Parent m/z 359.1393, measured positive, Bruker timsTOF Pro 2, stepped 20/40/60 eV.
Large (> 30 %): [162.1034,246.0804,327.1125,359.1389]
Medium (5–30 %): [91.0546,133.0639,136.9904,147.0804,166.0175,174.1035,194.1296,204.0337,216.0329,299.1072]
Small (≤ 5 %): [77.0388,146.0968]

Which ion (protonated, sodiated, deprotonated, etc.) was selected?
[M+H]+
Neutral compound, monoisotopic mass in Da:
358.1309
What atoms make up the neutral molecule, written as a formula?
C17H19ClN6O
Give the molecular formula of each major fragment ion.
327.1125 C16H16ClN6+; 246.0804 C13H13ClN3+; 204.0337 C10H7ClN3+; 194.1296 C10H16N3O+; 166.0175 C7H5ClN3+; 162.1034 C9H12N3+; 136.9904 C6H2ClN2+; 91.0546 C7H7+
2D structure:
COCc1n[nH]c(C2CN(c3ncc(C#N)cc3Cl)CC2C2CC2)n1
